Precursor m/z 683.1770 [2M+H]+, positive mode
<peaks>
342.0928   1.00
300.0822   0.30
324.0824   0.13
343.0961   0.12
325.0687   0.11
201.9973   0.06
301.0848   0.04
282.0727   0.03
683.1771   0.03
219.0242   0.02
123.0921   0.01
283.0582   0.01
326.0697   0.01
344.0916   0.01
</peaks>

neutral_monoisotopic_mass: 341.0846. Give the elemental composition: C14H16FN3O4S. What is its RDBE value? 8. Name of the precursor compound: 2-fluoro-4-{4-oxo-3,9-diazabicyclo[4.2.1]nonane-9-carbonyl}benzene-1-sulfonamide. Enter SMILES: NS(=O)(=O)c1ccc(C(=O)N2C3CCC2CC(=O)NC3)cc1F. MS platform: Bruker timsTOF Pro 2. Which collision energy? stepped 20/40/60 eV. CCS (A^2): 237.5.
